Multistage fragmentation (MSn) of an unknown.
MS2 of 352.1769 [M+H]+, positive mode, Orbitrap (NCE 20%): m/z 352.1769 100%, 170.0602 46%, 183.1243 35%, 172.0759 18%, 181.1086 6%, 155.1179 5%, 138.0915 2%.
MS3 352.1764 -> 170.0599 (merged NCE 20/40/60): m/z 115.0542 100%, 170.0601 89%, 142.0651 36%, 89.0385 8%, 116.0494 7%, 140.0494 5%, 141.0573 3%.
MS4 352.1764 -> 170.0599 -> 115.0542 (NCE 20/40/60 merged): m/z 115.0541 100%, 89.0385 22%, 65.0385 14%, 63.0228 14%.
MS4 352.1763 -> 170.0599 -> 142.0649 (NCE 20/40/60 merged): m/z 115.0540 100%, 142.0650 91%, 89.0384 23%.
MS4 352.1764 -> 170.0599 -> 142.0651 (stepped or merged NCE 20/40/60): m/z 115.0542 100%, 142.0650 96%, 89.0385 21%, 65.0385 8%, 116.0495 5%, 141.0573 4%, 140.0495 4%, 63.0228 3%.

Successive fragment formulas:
C19H22N5O2+ -(C8H14N4O)-> C11H8NO+ -(C2HNO)-> C9H7+
C19H22N5O2+ -(C8H14N4O)-> C11H8NO+ -(CO)-> C10H8N+
C19H22N5O2+ -(C8H14N4O)-> C11H8NO+ -(CO)-> C10H8N+
formula: C19H21N5O2
smiles: COCCn1nnc2c1CCN(C(=O)c1cnc3ccccc3c1C)C2
